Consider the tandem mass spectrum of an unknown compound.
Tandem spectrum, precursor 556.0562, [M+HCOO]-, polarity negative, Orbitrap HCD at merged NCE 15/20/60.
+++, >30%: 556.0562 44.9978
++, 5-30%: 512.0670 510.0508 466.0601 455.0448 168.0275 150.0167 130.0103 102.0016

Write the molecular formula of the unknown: C19H18ClF4N3O5S. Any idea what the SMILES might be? COC(=O)CCNC(=O)C(C)Sc1cc(-n2c(=O)cc(C(F)(F)F)n(C)c2=O)c(F)cc1Cl. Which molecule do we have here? Tiafenacil.
